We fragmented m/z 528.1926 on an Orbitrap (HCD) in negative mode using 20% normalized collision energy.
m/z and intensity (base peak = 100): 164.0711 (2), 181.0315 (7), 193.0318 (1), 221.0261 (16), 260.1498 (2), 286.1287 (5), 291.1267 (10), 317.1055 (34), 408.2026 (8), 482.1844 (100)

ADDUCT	[M+HCOO]-
FORMULA	C24H29N5O4S
SMILES	C1(C(=O)NC2CC2)CCN(c2cc(SCC(=O)Nc3ccc(C(=O)OCC)cc3)ncn2)CC1
NAME	ETHYL 4-[2-({6-[4-(CYCLOPROPYLCARBAMOYL)PIPERIDIN-1-YL]PYRIMIDIN-4-YL}SULFANYL)ACETAMIDO]BENZOATE
